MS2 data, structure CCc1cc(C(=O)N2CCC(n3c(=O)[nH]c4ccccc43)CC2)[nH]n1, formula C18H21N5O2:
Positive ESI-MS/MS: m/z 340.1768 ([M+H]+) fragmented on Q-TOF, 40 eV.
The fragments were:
84.0813 <8.9>  123.0558 <100.0>  173.0715 <3.2>  201.1027 <4.0>  218.1292 <15.3>
CCS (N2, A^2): 184.1
